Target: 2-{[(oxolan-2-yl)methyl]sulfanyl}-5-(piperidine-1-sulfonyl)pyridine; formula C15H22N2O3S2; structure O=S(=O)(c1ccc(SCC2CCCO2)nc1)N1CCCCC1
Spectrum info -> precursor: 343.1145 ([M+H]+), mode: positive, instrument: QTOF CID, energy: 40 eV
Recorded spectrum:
strong (>30%): 84.081 [C5H10N+] 112.022 [C5H6NS+] 196.079 [C10H14NOS+] 212.074 259.057 [C10H15N2O2S2+]
medium (5-30%): 67.055 [C5H7+] 85.065 [C5H9O+] 128.017 [C5H6NOS+] 138.037 [C7H8NS+] 166.032 [C8H8NOS+] 175.984 [C5H6NO2S2+] 187.984 [C6H6NO2S2+] 194.064 [C10H12NOS+] 195.071 [C10H13NOS+] 260.046 343.115 [C15H23N2O3S2+]
CCS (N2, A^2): 182.1
